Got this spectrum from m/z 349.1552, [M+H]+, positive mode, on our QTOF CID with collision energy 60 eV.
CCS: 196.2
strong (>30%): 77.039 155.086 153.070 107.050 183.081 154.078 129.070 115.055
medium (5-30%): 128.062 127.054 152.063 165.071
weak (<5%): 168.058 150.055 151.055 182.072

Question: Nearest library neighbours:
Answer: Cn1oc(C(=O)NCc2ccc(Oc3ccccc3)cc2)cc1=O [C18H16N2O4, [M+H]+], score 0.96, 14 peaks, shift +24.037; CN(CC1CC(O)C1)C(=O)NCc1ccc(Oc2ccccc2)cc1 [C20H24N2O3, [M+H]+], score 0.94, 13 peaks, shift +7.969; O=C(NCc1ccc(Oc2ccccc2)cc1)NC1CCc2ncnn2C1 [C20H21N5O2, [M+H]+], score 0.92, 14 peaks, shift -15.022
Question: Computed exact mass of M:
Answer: 348.1474
Question: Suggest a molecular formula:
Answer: C21H20N2O3
Question: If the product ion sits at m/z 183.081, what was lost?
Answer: C8H10N2O2
Question: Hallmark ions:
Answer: 107.050 = hydroxybenzyl, 77.039 = phenyl
Question: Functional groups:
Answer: amide, benzene ring, pyridine
Question: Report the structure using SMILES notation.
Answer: c1(=O)cc(C)n(C)cc1C(=O)NCc1ccc(Oc2ccccc2)cc1
